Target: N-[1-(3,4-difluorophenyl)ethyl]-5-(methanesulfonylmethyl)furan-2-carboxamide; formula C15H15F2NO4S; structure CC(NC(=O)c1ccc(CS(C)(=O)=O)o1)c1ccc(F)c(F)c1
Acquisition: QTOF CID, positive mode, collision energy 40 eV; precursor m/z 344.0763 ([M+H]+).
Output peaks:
193.0471|2 141.0516|100 124.0402|53 121.0454|14 115.0361|3 108.0212|2 101.0398|13 96.0452|9 91.0550|3 81.0344|8 79.0187|5
CCS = 177.7
